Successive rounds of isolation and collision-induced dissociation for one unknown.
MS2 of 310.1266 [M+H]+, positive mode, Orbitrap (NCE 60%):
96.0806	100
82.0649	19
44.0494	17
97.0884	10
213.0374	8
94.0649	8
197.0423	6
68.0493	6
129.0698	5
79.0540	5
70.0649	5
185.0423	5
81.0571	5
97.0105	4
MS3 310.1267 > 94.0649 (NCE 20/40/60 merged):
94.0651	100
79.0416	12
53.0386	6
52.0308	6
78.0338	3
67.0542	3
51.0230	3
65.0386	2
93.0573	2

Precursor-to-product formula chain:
C19H20NOS+ -(C13H12OS)-> C6H8N+
Formula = C19H19NOS
Smiles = CN1CCC(=C2c3ccccc3CC(=O)c3sccc32)CC1
Name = ketotifen
